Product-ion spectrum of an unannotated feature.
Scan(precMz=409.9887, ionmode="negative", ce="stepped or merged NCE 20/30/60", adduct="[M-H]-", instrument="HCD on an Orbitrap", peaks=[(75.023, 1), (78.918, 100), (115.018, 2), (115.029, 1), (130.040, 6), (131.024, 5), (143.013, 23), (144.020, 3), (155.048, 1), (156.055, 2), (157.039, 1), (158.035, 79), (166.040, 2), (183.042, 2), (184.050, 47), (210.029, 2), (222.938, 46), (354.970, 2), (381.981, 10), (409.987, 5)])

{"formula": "C17H10BrN5O3", "smiles": "O=C(Nc1ccc(-n2cnnn2)cc1)c1cc(=O)c2ccc(Br)cc2o1"}
